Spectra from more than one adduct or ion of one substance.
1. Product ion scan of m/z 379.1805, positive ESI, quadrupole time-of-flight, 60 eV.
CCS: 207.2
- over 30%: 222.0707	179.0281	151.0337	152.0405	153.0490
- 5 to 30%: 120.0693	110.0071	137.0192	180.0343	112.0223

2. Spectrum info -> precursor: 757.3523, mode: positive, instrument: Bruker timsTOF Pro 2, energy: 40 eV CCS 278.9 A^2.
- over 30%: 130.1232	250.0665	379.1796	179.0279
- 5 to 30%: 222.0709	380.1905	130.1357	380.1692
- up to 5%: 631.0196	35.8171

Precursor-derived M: 378.1732 from 379.1805 as [M+H]+, 378.1725 from 757.3523 as [2M+H]+.
1. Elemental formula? C18H26N4O3S
2. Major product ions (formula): from the [2M+H]+ precursor, 379.1796 C18H27N4O3S+; 179.0279 C8H7N2OS+; 130.1232 C7H16NO+
3. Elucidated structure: C(=O)(NC(C)C(=O)N1CCC(OCC)CC1)c1cc2c(C)nn(C)c2s1
